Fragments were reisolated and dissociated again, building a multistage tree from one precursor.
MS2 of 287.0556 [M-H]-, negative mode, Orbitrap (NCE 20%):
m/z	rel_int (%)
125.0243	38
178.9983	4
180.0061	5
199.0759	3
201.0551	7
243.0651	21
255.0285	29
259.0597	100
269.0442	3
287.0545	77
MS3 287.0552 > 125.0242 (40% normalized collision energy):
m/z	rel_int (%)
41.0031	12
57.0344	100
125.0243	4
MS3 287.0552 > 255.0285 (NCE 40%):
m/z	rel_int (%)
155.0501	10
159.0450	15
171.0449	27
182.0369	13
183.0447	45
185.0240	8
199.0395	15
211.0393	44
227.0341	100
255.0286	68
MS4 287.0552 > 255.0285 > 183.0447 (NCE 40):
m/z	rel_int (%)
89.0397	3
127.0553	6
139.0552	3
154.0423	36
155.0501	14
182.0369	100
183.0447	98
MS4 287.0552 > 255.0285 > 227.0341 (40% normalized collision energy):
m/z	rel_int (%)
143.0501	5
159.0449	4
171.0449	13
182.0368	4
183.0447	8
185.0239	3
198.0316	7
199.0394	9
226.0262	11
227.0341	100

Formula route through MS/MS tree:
C15H11O6- -(C9H6O3)-> C6H5O3-
C15H11O6- -(CH4O)-> C14H7O5- -(CO)-> C13H7O4-
So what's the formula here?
C15H12O6
Any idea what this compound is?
Maesopsin
Structure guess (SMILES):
O=C1c2c(O)cc(O)cc2OC1(O)Cc1ccc(O)cc1
Most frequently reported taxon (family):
Rhamnaceae
